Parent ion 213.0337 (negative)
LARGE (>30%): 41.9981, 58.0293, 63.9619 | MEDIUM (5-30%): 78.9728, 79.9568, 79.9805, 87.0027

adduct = [M-H]-
neutral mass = 214.0412
formula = C8H10N2O3S
fragments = 63.9619 O2S-; 58.0293 C2H4NO-; 41.9981 CNO-
smiles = CC(=O)NS(=O)(=O)c1ccc(N)cc1
name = sulfacetamide
instrument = Orbitrap ID-X
collision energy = 60% (normalized)
